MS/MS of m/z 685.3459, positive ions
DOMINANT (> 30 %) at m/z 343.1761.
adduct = [2M+H]+
formula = C18H22N4O3
fragments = 343.1761 C18H23N4O3+
instrument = Bruker timsTOF Pro 2
collision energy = 20 eV
ccs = 250.0
